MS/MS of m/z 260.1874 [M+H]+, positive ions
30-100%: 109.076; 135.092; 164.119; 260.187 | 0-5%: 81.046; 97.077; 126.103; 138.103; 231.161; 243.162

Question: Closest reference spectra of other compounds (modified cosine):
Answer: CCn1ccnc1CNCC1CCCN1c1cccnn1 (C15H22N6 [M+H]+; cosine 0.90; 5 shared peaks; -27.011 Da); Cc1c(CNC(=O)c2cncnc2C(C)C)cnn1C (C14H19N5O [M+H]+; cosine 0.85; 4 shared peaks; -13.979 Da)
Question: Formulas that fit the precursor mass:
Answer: C14H21N5 (+1.7 ppm), C11H22FN5O (-2.8 ppm), C13H26ClN3 (-5.4 ppm), C13H25NO4 (+6.8 ppm)
Question: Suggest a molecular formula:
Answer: C14H21N5
Question: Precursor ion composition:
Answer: C14H22N5+
Question: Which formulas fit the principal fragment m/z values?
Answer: 243.162 C14H19N4+; 231.161 C13H19N4+; 164.119 C9H14N3+; 135.092 C8H11N2+; 126.103 C6H12N3+; 109.076 C6H9N2+; 97.077 C5H9N2+
Question: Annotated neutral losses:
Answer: H3N (ammonia) to 243.162
Question: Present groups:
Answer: secondary amine; imidazole
Question: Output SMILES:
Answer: C1(CNCc2nccn2CC)CCCn2ccnc21
Question: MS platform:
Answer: Bruker timsTOF Pro 2
Question: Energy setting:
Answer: 20 eV
Question: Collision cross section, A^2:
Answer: 156.9
